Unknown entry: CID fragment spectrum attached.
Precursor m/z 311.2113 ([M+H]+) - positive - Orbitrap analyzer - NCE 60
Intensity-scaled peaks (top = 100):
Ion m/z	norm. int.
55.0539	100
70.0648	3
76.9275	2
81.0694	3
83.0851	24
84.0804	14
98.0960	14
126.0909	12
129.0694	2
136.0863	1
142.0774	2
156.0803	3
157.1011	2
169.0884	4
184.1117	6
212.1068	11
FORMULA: C20H26N2O
NAME: 1-[1-ETHYL-4-(4-METHYLPHENYL)-1H-PYRROLE-2-CARBONYL]-3-METHYLPIPERIDINE
SMILES: CCn1cc(-c2ccc(C)cc2)cc1C(=O)N1CCCC(C)C1
